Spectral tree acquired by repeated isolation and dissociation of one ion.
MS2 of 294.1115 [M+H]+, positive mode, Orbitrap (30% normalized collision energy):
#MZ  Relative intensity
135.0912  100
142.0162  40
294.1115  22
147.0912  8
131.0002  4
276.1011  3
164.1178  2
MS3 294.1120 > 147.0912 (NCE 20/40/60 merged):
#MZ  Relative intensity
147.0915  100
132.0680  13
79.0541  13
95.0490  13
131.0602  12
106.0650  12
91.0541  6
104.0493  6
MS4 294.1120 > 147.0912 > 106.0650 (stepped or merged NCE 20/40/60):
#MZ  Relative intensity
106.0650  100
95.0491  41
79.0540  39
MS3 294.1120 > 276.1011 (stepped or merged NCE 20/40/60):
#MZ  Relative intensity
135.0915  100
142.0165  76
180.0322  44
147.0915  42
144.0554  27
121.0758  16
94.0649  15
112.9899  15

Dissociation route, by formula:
C13H17ClN5O+ -(C4H6ClN3O)-> C9H11N2+ -(C2H3N)-> C7H8N+
C13H17ClN5O+ -(H2O)-> C13H15ClN5+
{"formula": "C13H16ClN5O", "smiles": "Cn1nccc1C1(O)CCN(c2ncncc2Cl)CC1"}
